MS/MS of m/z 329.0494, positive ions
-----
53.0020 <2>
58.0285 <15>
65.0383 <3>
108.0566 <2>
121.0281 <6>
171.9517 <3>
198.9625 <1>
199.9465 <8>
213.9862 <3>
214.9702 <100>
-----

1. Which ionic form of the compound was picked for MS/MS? [M+H]+
2. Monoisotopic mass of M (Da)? 328.0423
3. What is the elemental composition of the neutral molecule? C13H17BrN2O3
4. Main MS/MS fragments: 214.9702 C8H8BrO2+, 199.9465 C7H5BrO2+, 58.0285 C2H4NO+
5. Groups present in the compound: amide, methoxy, secondary amine, benzene ring, aryl bromide
6. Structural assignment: COc1cc(CNC2CC2)cc(Br)c1OCC(N)=O
7. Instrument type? Orbitrap ID-X
8. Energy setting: NCE 60
